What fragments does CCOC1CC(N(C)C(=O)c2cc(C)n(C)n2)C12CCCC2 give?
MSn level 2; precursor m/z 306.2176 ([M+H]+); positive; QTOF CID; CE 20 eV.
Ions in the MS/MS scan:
79.0546 33
107.0860 40
123.0559 54
153.1280 24
154.0984 100
260.1768 18
306.2187 60
Collision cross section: 175.2
